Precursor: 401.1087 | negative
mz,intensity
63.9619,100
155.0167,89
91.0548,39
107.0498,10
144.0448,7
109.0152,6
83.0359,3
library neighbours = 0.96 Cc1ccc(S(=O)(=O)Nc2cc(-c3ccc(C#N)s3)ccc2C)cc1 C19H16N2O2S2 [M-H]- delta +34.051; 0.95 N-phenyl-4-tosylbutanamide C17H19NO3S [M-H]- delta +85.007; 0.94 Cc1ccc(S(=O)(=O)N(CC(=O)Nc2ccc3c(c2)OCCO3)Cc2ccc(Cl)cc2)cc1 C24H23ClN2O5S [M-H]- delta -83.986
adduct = [M-H]-
formula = C19H19FN4O3S
smiles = Cc1ccc(S(=O)(=O)CCC(=O)Nc2ncn(Cc3cccc(F)c3)n2)cc1
instrument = Orbitrap ID-X
collision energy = NCE 60
